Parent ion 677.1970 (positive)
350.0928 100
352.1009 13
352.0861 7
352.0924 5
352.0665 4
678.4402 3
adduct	[2M+Na]+
neutral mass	327.1041
formula	C17H17N3O2S
rdbe	11
instrument	Bruker timsTOF Pro 2
collision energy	20 eV
ccs	255.7
